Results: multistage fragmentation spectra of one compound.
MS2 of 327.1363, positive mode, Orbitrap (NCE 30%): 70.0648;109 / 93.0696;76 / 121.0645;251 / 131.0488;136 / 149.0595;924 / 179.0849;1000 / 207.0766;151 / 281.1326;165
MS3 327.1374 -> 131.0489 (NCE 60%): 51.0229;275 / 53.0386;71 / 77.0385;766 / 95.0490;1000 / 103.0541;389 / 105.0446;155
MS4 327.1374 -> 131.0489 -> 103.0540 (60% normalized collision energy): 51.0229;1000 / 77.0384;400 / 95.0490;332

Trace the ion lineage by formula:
C15H23N2O4S+ -(C6H16N2O3S)-> C9H7O+ -(CO)-> C8H7+
In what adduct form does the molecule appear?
[M+H]+
Determine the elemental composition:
C15H22N2O4S
Canonical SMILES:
CCNS(=O)(=O)C1CCN(C(C(=O)O)c2ccccc2C)C1
